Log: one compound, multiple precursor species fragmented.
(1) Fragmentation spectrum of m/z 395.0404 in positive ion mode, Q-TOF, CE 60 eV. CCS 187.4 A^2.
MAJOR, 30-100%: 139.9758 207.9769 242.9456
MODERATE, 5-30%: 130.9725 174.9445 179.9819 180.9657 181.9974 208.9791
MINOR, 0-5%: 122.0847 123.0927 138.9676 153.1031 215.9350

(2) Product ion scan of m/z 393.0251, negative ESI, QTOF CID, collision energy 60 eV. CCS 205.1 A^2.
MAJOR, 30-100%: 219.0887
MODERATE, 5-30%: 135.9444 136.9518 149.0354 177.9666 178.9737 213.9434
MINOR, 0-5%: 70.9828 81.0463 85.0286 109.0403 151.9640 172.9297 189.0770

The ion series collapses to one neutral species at 394.0331 from 395.0404 as [M+H]+; 394.0324 from 393.0251 as [M-H]-.
{"formula": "C16H15ClN4O2S2", "fragments": "from the [M+H]+ precursor, 242.9456 C8H4ClN2OS2+; 181.9974 C7H6N2S2+; 153.1031 C8H13N2O+; 123.0927 C7H11N2+; 122.0847 C7H10N2+", "smiles": "Cn1nccc1C1OCCC1C(=O)Nc1nc(-c2ccc(Cl)s2)cs1"}
